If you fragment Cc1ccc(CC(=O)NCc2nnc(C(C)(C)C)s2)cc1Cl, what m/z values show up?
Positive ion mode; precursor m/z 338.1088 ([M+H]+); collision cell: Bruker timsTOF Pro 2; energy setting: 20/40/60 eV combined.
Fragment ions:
172.0915 100 C7H14N3S+
143.0648 59 C6H11N2S+
139.0322 57 C6H7N2S+
338.1090 55 C16H21ClN3OS+
87.0017 13 C2H3N2S+
103.0547 7 C8H7+
77.0391 5 C6H5+
127.0583 4
155.0648 3
93.0705 3 C7H9+
